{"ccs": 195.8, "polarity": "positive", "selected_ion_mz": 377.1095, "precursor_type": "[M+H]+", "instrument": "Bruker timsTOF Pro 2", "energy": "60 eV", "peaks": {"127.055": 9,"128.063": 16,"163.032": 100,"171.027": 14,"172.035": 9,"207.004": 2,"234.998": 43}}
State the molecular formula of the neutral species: C19H21ClN2O2S
Which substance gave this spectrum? N-{1-[5-(3-chlorophenyl)-4-methylthiophene-2-carbonyl]piperidin-4-yl}acetamide
Translate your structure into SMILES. CC(=O)NC1CCN(C(=O)c2cc(C)c(-c3cccc(Cl)c3)s2)CC1
